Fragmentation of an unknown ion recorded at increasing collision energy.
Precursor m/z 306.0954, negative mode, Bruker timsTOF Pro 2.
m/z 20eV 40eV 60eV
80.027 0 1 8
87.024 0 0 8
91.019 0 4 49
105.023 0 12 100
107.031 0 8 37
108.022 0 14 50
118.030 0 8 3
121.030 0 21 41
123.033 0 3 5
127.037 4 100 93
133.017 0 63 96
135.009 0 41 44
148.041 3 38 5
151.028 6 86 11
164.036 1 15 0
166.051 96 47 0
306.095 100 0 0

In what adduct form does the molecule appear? [M-H]-. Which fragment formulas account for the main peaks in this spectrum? 166.051 C8H8NO3-, 164.036 C8H6NO3-, 151.028 C7H5NO3-, 135.009 C7H3O3-, 133.017 C7H3NO2-, 127.037 C7H5F2-, 121.030 C7H5O2-, 108.022 C6H4O2-. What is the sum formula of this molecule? C16H15F2NO3. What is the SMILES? COc1ccc(C(=O)NCCc2cccc(F)c2F)c(O)c1.
